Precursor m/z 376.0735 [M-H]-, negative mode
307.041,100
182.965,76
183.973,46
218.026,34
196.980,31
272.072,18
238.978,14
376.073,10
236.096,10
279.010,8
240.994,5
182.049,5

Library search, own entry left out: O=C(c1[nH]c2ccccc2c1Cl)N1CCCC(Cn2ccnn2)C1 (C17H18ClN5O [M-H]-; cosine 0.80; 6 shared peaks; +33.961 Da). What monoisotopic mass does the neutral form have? 377.0810. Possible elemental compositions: C17H17Cl2N5O (-0.6 ppm), C17H19ClF3NOS (-5.4 ppm), C20H15N3O3S (-7.0 ppm); 141 CHNOPSFCl formulas within 10 ppm. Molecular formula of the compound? C17H17Cl2N5O. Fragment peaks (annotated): 307.041 C15H13Cl2N2O-; 279.010 C13H9Cl2N2O-; 238.978 C10H5Cl2N2O-; 183.973 C8H4Cl2N-; 182.965 C8H3Cl2N-. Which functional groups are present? amide, benzene ring, indole, piperidine, aryl chloride. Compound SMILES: O=C(c1cc2c(Cl)c(Cl)ccc2[nH]1)N1CCCC(Cn2ccnn2)C1. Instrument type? Bruker timsTOF Pro 2. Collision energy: 40 eV. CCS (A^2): 185.0.
